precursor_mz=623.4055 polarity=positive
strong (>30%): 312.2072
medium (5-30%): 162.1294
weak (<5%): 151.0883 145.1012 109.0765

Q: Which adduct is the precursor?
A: [2M+H]+
Q: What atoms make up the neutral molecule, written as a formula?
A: C19H25N3O
Q: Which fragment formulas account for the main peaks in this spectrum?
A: 312.2072 C19H26N3O+, 162.1294 C11H16N+
Q: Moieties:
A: amide; benzene ring; pyrrolidine; pyrazole
Q: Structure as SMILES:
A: Cc1n[nH]c(C)c1CCC(=O)N1CC(C)CC1c1ccccc1
Q: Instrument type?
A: Bruker timsTOF Pro 2
Q: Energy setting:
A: 40 eV
Q: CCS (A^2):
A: 247.8
